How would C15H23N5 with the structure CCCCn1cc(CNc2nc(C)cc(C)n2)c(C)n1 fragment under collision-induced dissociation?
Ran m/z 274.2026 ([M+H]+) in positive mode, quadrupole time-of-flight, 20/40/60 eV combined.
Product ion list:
**big peaks (30-100%)** 136.0875 [C7H10N3+] / 139.1236 [C8H15N2+] / 151.1238 [C9H15N2+]
**mid-size peaks (5-30%)** 95.0604 [C5H7N2+] / 107.0606 [C6H7N2+] / 83.0611 [C4H7N2+] / 109.0765 [C6H9N2+]
**small peaks (0-5%)** 274.2029 [C15H24N5+] / 124.0871 [C6H10N3+]
